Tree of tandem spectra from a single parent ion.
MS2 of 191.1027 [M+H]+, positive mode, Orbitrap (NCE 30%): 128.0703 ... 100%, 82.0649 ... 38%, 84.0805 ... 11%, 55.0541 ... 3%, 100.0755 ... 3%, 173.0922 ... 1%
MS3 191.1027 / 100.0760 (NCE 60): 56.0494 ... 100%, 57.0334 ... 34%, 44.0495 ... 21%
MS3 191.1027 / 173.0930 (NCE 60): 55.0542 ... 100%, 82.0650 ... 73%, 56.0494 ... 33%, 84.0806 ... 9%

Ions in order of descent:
C7H15N2O4+, minus C2H5NO3 gives C5H10NO+
C7H15N2O4+, minus H2O gives C7H13N2O3+
formula	C7H14N2O4
class	Organic acids and derivatives > Carboxylic acids and derivatives
np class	Amino acids and Peptides > Small peptides > Aminoacids
smiles	NC(CCCC(N)C(=O)O)C(=O)O
name	2,6-Diaminopimelic acid
main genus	Streptomyces
